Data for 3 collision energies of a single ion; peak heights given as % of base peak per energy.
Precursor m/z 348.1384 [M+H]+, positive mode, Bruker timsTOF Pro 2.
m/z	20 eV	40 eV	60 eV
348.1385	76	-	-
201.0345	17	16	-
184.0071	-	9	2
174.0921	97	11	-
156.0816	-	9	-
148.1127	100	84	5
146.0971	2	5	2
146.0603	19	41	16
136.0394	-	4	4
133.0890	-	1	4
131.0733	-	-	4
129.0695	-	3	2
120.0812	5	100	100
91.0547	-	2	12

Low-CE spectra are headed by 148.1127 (C10H14N+); high-CE spectra are headed by 120.0812 (C8H10N+).
Question: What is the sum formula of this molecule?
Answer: C17H21N3O3S
Question: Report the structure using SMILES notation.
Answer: Cc1ccc2c(c1)N(C(=O)c1[nH]c(C)c(S(N)(=O)=O)c1C)CCC2
